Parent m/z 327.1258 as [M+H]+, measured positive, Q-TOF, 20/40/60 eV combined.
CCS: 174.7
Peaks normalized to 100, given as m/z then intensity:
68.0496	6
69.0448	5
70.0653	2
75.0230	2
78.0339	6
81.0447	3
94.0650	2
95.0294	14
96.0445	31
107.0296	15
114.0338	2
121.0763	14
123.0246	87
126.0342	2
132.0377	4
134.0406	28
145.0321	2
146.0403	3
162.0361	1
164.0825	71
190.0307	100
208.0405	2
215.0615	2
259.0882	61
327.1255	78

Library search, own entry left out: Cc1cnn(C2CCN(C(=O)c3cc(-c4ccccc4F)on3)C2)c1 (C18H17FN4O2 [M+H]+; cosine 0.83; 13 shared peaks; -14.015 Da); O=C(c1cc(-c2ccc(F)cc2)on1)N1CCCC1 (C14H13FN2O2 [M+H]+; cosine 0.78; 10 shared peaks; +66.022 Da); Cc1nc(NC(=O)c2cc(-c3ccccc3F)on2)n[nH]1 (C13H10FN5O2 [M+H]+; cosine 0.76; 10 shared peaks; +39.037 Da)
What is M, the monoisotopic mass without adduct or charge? 326.1179
Which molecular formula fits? C17H15FN4O2
PRECURSOR_FORMULA: C17H16FN4O2+
MS2 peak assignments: 259.0882 C14H12FN2O2+, 190.0307 C10H5FNO2+, 134.0406 C8H5FN+, 96.0445 C5H6NO+, 95.0294 C6H4F+
Molecular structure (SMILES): O=C(c1cc(-c2ccccc2F)on1)N1CCC(n2cccn2)C1
